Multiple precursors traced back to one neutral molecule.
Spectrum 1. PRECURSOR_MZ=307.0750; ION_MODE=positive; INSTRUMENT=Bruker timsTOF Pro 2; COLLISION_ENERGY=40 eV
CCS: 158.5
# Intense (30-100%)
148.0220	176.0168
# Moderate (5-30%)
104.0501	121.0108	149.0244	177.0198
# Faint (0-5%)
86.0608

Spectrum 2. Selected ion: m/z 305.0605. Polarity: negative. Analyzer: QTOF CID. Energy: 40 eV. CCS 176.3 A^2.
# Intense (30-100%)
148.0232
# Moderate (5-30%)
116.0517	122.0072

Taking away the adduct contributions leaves 306.0677 from 307.0750 as [M+H]+; 306.0678 from 305.0605 as [M-H]-.
1. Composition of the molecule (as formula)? C14H14N2O4S
2. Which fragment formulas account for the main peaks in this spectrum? from the [M-H]- precursor, 148.0232 C8H6NS-; 122.0072 C6H4NS-
3. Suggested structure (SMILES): O=C(O)C1CN(C(=O)c2sccc2-n2cccc2)CCO1
